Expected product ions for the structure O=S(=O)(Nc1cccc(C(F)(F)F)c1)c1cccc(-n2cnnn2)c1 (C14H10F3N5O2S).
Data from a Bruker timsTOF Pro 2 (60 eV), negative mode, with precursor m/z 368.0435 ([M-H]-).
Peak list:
<peaks>
115.0306/20
116.0382/100
120.0246/3 C7H3FN-
158.0220/10 C7H3F3N-
159.0296/8
160.0379/41 C7H5F3N-
</peaks>
Ion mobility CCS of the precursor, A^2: 174.1
